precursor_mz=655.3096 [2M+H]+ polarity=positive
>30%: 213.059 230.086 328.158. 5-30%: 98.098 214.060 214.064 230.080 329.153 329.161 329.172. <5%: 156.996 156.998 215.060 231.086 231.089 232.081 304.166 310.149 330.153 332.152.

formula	C16H25NO4S
precursor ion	C32H51N2O8S2+
fragments	328.158 C16H26NO4S+; 156.996 C6H5O3S+
smiles	CC(C)COc1ccc(S(=O)(=O)NC2CCC(CO)C2)cc1
instrument	Bruker timsTOF Pro 2
collision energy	40 eV
